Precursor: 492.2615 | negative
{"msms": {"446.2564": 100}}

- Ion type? [M+HCOO]-
- Neutral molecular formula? C26H33N5O2
- Peak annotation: 446.2564 C26H32N5O2-
- What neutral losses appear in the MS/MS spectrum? CH2O2 (formic acid from the adduct) to 446.2564
- What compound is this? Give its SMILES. CCOC(=O)c1nc(NCCCN2CCN(c3cc(C)ccc3C)CC2)c2ccccc2n1
- Instrument: Orbitrap ID-X
- Collision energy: 15% (normalized)
